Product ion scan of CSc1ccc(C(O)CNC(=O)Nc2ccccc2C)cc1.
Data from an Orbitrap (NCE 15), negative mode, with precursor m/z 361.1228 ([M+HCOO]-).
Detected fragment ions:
44.9976 9
208.0427 100
315.1162 52
